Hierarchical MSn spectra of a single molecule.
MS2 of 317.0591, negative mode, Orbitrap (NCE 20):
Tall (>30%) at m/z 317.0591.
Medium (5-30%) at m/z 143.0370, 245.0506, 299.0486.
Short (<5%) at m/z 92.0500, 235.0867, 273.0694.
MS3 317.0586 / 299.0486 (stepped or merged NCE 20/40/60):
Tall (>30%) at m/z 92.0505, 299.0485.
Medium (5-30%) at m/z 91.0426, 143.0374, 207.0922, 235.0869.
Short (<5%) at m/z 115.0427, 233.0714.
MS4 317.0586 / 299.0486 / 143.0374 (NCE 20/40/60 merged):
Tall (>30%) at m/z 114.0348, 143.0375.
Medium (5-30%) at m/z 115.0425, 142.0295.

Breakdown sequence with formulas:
C15H13N2O4S-, minus H2O gives C15H11N2O3S-, minus C6H6NO2S gives C9H5NO-
Adduct	[M-H]-
Formula	C15H14N2O4S
Smiles	O=C(C=Cc1cccc(S(=O)(=O)Nc2ccccc2)c1)NO
Name	Belinostat
